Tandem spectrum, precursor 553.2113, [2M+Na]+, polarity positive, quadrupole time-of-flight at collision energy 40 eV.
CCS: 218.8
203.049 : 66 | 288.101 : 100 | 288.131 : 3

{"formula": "C14H16FNO3", "fragments": "288.101 C14H16FNNaO3+"}
